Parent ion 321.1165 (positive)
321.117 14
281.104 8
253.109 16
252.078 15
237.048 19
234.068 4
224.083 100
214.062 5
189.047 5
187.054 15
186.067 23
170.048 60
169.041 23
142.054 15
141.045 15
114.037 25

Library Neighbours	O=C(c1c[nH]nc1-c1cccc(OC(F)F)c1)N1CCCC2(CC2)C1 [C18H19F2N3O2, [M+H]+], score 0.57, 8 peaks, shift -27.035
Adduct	[M+H]+
Candidate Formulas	C12H15F3N4O3 (-1.3 ppm), C15H14F2N4O2 (+2.3 ppm), C8H19F2N4O5P (+9.7 ppm); 61 CHNOPSFCl formulas within 10 ppm
Formula	C15H14F2N4O2
Precursor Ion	C15H15F2N4O2+
Groups	amide, nitrile, benzene ring, pyrazole
Smiles	CC(C#N)CNC(=O)c1c[nH]nc1-c1cccc(OC(F)F)c1
Instrument	Bruker timsTOF Pro 2
Collision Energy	20/40/60 eV combined
Ccs	174.5
